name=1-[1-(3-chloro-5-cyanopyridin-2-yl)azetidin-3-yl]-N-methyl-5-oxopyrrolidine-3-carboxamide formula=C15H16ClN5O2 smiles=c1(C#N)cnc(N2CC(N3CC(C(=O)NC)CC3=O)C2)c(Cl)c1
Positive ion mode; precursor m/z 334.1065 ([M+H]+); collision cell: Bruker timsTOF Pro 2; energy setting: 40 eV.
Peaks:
96.081, 28
114.055, 38
122.061, 32
126.056, 119
136.991, 48
140.071, 32
156.056, 75
166.018, 228
169.098, 23
181.098, 40
192.033, 999
204.033, 110
221.060, 38
334.108, 36
Ion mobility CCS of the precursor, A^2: 170.4
